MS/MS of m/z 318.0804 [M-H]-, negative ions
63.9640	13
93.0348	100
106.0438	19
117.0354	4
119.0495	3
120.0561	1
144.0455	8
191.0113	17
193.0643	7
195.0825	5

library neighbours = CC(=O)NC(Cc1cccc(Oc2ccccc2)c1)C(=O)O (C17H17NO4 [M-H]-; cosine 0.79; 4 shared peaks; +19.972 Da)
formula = C16H17NO4S
fragments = 93.0348 C6H5O-
rdbe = 9
name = 2-[(2-phenoxyphenyl)methanesulfonyl]propanamide
smiles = CC(C(N)=O)S(=O)(=O)Cc1ccccc1Oc1ccccc1
instrument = Bruker timsTOF Pro 2
collision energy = 60 eV
ccs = 170.2
